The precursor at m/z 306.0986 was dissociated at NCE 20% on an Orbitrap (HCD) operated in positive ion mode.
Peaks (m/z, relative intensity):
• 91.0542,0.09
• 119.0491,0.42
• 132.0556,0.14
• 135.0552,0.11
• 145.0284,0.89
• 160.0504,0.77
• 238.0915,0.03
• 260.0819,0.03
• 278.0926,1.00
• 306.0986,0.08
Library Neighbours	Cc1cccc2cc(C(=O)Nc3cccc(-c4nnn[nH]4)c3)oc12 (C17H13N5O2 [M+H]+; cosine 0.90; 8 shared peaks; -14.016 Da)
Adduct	[M+H]+
Formula	C16H11N5O2
Name	N-[3-(1H-1,2,3,4-tetrazol-5-yl)phenyl]-1-benzofuran-2-carboxamide
Smiles	c1(-c2cccc(NC(=O)c3cc4ccccc4o3)c2)nn[nH]n1
